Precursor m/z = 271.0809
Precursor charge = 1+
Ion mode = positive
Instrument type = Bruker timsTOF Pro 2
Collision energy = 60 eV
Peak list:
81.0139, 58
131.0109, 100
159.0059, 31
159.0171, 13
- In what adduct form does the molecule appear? [M+H]+
- Best-fit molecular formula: C11H9F3N4O
- Elucidated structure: Cc1nnc(NC(=O)c2c(F)ccc(F)c2F)n1C
- Any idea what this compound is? N-(4,5-dimethyl-4H-1,2,4-triazol-3-yl)-2,3,6-trifluorobenzamide
